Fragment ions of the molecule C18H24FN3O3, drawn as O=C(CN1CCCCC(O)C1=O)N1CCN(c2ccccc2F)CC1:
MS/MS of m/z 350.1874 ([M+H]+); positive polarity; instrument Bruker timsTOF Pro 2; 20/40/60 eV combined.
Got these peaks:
170.0818/100; 114.0916/56; 142.0868/42; 85.0645/9; 181.1137/7;
70.0649/5; 350.1876/4; 138.0717/2
